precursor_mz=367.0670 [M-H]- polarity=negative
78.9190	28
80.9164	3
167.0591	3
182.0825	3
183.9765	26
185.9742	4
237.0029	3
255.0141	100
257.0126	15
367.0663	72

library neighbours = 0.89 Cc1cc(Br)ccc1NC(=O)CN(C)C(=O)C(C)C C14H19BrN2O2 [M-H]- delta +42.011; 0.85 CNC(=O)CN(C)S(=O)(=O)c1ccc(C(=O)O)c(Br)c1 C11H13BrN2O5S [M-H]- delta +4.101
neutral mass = 368.0736
formula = C16H21BrN2O3
smiles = Cc1cc(Br)ccc1NC(=O)CN(C)C(=O)C1CCOCC1
instrument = Bruker timsTOF Pro 2
collision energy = 20/40/60 eV combined
ccs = 181.0
